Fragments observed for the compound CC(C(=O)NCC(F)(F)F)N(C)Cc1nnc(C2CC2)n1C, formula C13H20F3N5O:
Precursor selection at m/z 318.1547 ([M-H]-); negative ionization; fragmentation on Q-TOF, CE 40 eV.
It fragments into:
# over 30%
94.030, 114.036, 134.043
# 5 to 30%
66.036, 68.996, 107.031, 121.064
# up to 5%
66.034, 134.074, 149.083, 152.034, 161.056
Ion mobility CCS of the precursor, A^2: 174.1
